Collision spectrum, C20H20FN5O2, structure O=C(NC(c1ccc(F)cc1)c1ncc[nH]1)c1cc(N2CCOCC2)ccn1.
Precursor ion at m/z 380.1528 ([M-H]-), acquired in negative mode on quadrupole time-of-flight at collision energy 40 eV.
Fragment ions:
94.0284  63, 137.0356  999, 148.0549  48, 162.0683  154, 176.0843  29,
206.0926  893 <C10H12N3O2->
Collision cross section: 203.1
